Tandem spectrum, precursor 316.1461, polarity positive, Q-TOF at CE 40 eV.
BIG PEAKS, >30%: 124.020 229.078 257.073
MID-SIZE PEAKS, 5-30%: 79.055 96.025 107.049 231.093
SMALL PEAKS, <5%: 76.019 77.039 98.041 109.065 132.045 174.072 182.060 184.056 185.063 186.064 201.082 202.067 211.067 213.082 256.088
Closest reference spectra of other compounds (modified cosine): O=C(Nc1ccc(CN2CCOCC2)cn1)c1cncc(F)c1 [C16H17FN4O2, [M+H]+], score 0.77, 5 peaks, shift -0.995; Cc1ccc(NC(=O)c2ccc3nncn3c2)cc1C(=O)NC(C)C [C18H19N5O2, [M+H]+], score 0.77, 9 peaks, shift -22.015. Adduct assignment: [M+H]+. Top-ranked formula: C17H18FN3O2. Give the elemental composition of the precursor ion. C17H19FN3O2+. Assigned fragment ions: 257.073 C14H10FN2O2+; 229.078 C13H10FN2O+; 124.020 C6H3FNO+. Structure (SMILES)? Cc1ccc(NC(=O)c2cncc(F)c2)cc1C(=O)NC(C)C. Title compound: 5-fluoro-N-{4-methyl-3-[(propan-2-yl)carbamoyl]phenyl}pyridine-3-carboxamide.
